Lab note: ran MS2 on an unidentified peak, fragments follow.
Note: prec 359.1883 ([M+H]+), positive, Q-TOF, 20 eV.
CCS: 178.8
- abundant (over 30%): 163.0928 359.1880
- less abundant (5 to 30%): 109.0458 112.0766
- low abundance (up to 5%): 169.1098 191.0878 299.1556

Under [M+H]+, neutral M equals 359.1883 - 1.0073 = 358.1810 Da.
Formula: C19H23FN4O2, +1.4 ppm, RDBE 10 (one of 62 candidates at 10 ppm).
Top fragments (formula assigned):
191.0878 C12H12FO+, loss of C7H12N4O
163.0928 C11H12F+, loss of C8H12N4O2
112.0766 C6H10NO+, loss of C13H14FN3O
109.0458 C7H6F+, loss of C12H18N4O2; fluorobenzyl
Give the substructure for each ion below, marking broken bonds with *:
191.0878 *C(=O)C1(Cc2cccc(F)c2)CCC1
163.0928 *C1(Cc2cccc(F)c2)CCC1
109.0458 *Cc1cccc(F)c1
The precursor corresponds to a C19H23FN4O2 species with structure COC1CN(C(=O)C2(Cc3cccc(F)c3)CCC2)CC1c1c[nH]nn1.
Some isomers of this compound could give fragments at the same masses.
